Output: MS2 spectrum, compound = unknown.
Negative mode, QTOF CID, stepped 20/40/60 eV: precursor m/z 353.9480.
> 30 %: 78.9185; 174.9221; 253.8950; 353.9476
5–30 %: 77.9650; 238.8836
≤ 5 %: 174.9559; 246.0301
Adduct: [M-H]-
Precursor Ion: C10H13BrNO4S2-
Diagnostic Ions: 78.9185 = bromide
Formula: C10H14BrNO4S2
Groups: carboxylic acid; sulfonamide; thiophene; aryl bromide
Smiles: Cc1cc(Br)c(S(=O)(=O)NC(C(=O)O)C(C)C)s1
